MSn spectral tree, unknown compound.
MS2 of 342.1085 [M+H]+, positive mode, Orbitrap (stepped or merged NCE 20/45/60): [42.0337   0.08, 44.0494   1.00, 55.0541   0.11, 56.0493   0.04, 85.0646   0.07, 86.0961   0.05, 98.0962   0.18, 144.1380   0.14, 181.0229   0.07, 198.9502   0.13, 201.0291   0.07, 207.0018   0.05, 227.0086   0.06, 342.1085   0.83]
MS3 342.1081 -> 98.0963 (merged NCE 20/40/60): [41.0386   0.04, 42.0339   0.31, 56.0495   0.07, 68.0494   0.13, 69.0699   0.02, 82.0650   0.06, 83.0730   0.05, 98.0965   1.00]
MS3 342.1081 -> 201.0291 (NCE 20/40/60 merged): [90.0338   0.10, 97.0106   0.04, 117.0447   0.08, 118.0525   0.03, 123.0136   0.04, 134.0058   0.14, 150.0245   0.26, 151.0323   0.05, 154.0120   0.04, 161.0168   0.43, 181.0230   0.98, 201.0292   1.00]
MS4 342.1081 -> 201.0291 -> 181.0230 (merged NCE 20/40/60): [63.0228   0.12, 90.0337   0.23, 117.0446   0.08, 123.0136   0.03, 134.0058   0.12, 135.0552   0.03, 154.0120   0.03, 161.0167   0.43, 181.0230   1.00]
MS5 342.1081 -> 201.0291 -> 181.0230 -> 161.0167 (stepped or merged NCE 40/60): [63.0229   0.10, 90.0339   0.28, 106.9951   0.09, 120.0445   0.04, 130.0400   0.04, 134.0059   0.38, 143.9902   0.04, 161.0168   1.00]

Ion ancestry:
C15H18F2N3O2S+ -(C9H6F2N2O2S)-> C6H12N+
C15H18F2N3O2S+ -(C7H11NO2)-> C8H7F2N2S+ -(FH)-> C8H6FN2S+ -(FH)-> C8H5N2S+
formula	C15H17F2N3O2S
smiles	FC(F)c1nc2cccc(NC(=O)N(C)CC3(C)COC3)c2s1
